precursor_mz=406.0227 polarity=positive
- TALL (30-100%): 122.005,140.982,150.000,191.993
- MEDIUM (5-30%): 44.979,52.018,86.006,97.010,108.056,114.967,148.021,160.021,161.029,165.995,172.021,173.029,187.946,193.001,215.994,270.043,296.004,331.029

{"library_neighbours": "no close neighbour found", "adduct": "[M+H]+", "formula": "C18H15NO4S3", "smiles": "COc1ccc(S(=O)(=O)c2csc3c2NC(=O)CC3c2ccsc2)cc1", "instrument": "Orbitrap ID-X", "collision_energy": "60% (normalized)"}
